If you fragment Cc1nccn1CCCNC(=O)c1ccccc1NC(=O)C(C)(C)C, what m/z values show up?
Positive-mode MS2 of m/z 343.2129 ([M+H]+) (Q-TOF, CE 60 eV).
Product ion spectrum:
TALL (>30%) at m/z 119.0615, 120.0465.
MEDIUM (5-30%) at m/z 83.0616, 92.0504, 129.0455, 130.0297, 177.1027, 204.1029.
SHORT (<5%) at m/z 145.0898, 148.0404, 159.0567, 160.1126.
Collision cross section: 174.4
